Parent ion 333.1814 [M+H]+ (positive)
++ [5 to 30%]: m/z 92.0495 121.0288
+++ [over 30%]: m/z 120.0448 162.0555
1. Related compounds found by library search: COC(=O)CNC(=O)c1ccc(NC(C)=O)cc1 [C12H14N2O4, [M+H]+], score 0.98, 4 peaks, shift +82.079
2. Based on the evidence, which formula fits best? C18H24N2O4
3. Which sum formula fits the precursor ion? C18H25N2O4+
4. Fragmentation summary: 162.0555 C9H8NO2+; 121.0288 C7H5O2+; 120.0448 C7H6NO+; 92.0495 C6H6N+
5. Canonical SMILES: CCC1CCCCN1C(=O)COC(=O)c1ccc(NC(C)=O)cc1
6. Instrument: Bruker timsTOF Pro 2
7. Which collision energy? 40 eV
8. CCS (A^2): 186.4
